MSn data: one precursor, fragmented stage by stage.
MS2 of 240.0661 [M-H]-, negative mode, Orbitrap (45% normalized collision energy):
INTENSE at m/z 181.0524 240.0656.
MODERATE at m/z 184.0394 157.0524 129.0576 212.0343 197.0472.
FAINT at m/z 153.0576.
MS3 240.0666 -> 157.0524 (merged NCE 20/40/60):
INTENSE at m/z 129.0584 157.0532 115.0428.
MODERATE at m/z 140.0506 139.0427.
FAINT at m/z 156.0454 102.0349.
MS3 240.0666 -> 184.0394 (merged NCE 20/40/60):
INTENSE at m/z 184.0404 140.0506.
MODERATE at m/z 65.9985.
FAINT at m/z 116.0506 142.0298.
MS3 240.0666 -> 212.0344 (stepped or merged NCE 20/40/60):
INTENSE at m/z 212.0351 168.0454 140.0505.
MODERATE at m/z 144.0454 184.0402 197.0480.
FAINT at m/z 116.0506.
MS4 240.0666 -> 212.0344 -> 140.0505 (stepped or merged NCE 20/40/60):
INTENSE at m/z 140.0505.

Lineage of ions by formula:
C14H10NO3- -(C3H4O)-> C11H6NO2-
C14H10NO3- -(C2H4)-> C12H6NO3-
Question: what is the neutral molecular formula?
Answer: C14H11NO3
Question: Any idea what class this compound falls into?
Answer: Indoles and derivatives
Question: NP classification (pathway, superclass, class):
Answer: Alkaloids / Tryptophan alkaloids / Carbazole alkaloids
Question: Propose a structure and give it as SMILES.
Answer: COC(=O)c1cc(O)c2[nH]c3ccccc3c2c1
Question: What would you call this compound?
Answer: Clausine E
